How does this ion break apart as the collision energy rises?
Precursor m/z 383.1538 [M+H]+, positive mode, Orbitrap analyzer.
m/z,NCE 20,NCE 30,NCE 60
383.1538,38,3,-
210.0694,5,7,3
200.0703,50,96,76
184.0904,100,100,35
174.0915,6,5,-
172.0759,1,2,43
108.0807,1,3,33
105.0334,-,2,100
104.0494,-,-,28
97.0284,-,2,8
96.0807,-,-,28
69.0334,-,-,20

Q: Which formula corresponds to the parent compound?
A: C20H22N4O2S
Q: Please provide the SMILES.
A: Cc1oc(-c2ccccc2)nc1CC(=O)Nc1ncc(C2CCNCC2)s1
